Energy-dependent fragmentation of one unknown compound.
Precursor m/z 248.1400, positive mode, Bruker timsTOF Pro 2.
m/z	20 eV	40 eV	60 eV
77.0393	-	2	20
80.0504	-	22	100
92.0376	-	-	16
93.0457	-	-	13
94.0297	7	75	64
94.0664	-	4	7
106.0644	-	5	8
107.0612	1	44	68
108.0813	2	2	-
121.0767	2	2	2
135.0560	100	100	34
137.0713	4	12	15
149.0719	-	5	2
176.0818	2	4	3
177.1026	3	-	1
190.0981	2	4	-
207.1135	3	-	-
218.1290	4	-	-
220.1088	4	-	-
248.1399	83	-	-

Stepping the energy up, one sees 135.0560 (C7H7N2O+) lose its lead to 80.0504 (C5H6N+).
adduct: [M+H]+
formula: C13H17N3O2
smiles: Cc1ncc(C(=O)N(C2CC2)C2COC2)c(C)n1
